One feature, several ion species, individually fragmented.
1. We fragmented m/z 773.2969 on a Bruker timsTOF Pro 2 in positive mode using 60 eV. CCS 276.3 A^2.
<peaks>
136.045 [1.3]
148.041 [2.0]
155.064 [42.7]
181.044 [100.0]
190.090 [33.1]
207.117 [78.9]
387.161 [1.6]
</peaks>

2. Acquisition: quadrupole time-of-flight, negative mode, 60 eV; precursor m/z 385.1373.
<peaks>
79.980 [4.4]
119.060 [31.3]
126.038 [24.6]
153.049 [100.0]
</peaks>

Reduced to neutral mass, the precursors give 386.1448 from 773.2969 as [2M+H]+; 386.1446 from 385.1373 as [M-H]-.
Neutral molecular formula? C16H26N4O3S2. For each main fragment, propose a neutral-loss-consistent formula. from the [M-H]- precursor, 153.049 C7H9N2S-, 126.038 C6H8NS-, 79.980 H2NO2S-. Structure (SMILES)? CCCS(=O)(=O)N1CCC(NC(=O)Nc2nc3c(s2)CCCC3)CC1.
